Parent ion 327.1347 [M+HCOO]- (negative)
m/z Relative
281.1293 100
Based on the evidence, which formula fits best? C17H18N2O2. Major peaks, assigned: 281.1293 C17H17N2O2-. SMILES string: CC1(c2ccccc2)CC1C(=O)NCc1cncc(O)c1. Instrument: Orbitrap ID-X. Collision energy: NCE 15.
